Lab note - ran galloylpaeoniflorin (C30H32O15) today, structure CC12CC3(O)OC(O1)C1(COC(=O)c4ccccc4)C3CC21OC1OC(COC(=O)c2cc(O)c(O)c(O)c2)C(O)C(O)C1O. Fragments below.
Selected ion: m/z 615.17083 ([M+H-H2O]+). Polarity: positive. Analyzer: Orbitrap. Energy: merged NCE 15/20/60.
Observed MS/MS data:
ions = [(81.03315, 11, "C5H5O+"), (123.04365, 18, "C7H7O2+"), (153.01794, 100, "C7H5O4+"), (171.02871, 24, "C7H7O5+"), (179.07026, 20, "C10H11O3+"), (297.06067, 19, "C13H13O8+"), (315.07098, 45, "C13H15O9+"), (331.08082, 20, "C17H15O7+")]
